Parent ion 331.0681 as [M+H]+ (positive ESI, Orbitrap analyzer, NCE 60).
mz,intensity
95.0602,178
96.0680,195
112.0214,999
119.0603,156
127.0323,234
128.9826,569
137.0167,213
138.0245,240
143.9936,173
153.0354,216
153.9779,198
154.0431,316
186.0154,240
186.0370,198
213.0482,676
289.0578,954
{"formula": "C15H14N4OS2", "smiles": "CC(=O)Nc1nc(C)c(-c2csc(Nc3ccccc3)n2)s1"}
